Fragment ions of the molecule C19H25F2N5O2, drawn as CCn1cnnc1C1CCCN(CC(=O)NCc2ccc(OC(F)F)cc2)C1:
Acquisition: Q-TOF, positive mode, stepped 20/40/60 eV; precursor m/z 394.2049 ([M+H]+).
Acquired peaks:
+++, above 30% of base peak: m/z 150.104	193.146	394.206 [C19H26F2N5O2+]
++, 5-30%: m/z 96.082 [C6H10N+]	107.050	124.088	157.047 [C8H7F2O+]
+, below 5%: m/z 96.057	122.072
CCS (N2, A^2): 192.4
